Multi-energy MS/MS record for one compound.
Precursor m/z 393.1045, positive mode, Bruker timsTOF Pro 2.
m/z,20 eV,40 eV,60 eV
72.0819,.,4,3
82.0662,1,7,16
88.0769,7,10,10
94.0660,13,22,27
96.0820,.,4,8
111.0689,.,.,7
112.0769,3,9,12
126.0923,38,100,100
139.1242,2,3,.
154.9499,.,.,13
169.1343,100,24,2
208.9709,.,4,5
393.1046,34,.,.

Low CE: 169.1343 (C9H17N2O+) most intense. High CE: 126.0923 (C7H12NO+) most intense.
Question: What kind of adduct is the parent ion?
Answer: [M+H]+
Question: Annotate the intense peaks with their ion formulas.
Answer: 169.1343 C9H17N2O+; 154.9499 C6H4Br+; 126.0923 C7H12NO+; 112.0769 C6H10NO+; 94.0660 C6H8N+; 88.0769 C4H10NO+; 82.0662 C5H8N+
Question: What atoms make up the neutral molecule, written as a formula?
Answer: C16H21BrN6O
Question: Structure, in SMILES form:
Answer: CN1CCC2OCCN(Cc3nnnn3-c3ccccc3Br)C2C1
